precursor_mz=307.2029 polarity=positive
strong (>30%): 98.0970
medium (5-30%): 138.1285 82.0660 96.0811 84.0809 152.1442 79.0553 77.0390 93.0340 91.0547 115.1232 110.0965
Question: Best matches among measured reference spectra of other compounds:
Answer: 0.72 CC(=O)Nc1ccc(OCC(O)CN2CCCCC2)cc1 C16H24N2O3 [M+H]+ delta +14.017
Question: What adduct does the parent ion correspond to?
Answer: [M+H]+
Question: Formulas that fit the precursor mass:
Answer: C14H27FN2O4 (+0.5 ppm), C15H31O4P (-1.2 ppm), C17H26N2O3 (+4.2 ppm), C12H27ClN6O (+7.0 ppm), C11H27N6O2P (+7.6 ppm); 16 CHNOPSFCl formulas within 10 ppm
Question: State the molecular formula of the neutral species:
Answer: C17H26N2O3
Question: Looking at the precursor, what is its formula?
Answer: C17H27N2O3+
Question: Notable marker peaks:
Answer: 84.0809 = tetrahydropyridinium (piperidine type)
Question: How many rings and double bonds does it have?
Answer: 6
Question: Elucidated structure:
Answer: O=C(O)C1(C(=O)NCC2CCCN(CC3CC3)C2)CC=CC1
Question: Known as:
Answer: 1-({[1-(cyclopropylmethyl)piperidin-3-yl]methyl}carbamoyl)cyclopent-3-ene-1-carboxylic acid
Question: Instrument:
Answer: Bruker timsTOF Pro 2
Question: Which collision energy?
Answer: 60 eV
